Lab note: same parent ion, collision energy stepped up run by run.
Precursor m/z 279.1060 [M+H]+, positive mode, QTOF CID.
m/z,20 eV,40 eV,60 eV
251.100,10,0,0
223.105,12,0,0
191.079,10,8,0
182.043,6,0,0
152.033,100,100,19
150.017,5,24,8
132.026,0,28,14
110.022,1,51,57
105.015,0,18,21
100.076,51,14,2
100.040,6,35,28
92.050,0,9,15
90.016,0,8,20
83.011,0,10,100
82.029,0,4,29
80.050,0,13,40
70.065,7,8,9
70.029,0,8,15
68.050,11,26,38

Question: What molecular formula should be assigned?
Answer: C10H13F3N4O2
Question: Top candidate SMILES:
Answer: COC1CCN(C(=O)c2cn(CC(F)(F)F)nn2)C1
